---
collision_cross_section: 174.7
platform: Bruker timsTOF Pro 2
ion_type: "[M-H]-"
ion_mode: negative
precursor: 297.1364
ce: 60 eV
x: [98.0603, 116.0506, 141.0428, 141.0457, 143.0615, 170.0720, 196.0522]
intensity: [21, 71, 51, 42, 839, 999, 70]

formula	C16H18N4O2
smiles	O=C(Nc1cnc(-c2ccccc2)nc1)N1CCC(CO)C1
